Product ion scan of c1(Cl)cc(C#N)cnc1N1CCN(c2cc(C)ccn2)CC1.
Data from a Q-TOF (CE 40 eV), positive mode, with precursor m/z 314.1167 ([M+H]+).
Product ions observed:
ProductMz  Abund
=====================
92.0502    8
135.0925   41
136.9908   2
144.0567   6
145.0676   2
153.0225   15
154.0189   8
161.1082   5
178.0173   3
180.0331   100
CCS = 178.5
